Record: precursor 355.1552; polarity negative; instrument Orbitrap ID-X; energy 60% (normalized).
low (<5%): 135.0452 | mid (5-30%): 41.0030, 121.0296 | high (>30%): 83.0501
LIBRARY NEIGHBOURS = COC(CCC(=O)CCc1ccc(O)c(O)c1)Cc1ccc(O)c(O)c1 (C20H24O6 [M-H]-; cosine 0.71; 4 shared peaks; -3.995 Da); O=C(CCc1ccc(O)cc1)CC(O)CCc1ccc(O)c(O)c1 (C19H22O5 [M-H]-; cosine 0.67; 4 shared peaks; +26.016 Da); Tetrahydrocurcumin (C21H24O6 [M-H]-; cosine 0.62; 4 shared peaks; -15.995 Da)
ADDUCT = [M-H]-
NEUTRAL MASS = 356.1624
FORMULA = C21H24O5
PRECURSOR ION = C21H23O5-
CLASS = Diarylheptanoids
NP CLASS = Shikimates and Phenylpropanoids; Diarylheptanoids; Linear diarylheptanoids
GROUPS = ketone; phenol; methoxy; benzene ring
SMILES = COc1cc(CCC=CC(=O)CCc2ccc(O)c(OC)c2)ccc1O
NAME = Gingerenone A
